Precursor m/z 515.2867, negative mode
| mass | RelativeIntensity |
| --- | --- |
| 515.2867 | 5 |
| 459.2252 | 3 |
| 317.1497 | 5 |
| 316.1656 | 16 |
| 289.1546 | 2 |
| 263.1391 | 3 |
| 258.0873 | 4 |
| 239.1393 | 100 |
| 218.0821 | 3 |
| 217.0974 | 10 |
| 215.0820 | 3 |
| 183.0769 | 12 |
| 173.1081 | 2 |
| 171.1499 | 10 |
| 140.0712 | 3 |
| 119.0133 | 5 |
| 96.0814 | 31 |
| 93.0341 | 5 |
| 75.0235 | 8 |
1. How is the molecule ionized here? [M-H]-
2. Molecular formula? C27H40N4O6
3. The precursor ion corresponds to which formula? C27H39N4O6-
4. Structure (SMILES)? N1(CCCC)C(=O)C(C=CC=C2C(=O)N(CCCC)C(=O)N(CCCC)C2=O)C(=O)N(CCCC)C1=O
5. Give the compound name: DiBAC4(3)
6. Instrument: Orbitrap ID-X
7. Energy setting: 60% (normalized)
